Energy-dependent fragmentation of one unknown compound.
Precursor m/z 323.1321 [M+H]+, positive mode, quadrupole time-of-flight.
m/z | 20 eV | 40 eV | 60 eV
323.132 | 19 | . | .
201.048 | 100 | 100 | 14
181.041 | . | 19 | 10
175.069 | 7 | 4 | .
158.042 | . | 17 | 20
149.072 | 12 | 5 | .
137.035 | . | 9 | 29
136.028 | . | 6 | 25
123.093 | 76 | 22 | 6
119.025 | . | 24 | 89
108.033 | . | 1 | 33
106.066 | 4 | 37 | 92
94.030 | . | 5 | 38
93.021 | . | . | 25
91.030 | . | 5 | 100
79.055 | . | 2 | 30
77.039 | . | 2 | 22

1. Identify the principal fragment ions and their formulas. 201.048 C8H7F2N2O2+; 181.041 C8H6FN2O2+; 158.042 C7H6F2NO+; 137.035 C6H5N2O2+; 136.028 C6H4N2O2+
2. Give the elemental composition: C15H16F2N4O2
3. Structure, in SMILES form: Cc1cccc(CNC(=O)Nc2cccc(OCC(F)F)n2)n1
